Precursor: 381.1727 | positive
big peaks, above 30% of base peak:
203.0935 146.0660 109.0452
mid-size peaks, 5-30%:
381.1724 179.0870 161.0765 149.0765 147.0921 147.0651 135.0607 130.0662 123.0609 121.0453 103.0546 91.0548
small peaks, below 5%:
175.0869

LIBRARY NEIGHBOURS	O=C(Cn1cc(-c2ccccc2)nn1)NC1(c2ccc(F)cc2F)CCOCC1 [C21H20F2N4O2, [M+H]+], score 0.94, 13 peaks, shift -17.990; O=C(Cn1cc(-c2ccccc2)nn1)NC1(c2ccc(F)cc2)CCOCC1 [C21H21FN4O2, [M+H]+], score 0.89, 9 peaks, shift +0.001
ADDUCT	[M+H]+
CANDIDATE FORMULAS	C21H21FN4O2 (+1.5 ppm), C13H22F6N4O2 (+1.9 ppm), C21H29FOS2 (+2.7 ppm), C22H30Cl2O (-5.1 ppm), C16H27F2N2O4P (-5.9 ppm); 97 CHNOPSFCl formulas within 10 ppm
FORMULA	C21H21FN4O2
GROUPS	amide, benzene ring, aryl fluoride
SMILES	N(C(=O)Cn1cc(-c2ccccc2)nn1)C1(c2cccc(F)c2)CCOCC1
INSTRUMENT	Bruker timsTOF Pro 2
COLLISION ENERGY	20/40/60 eV combined
CCS	196.3
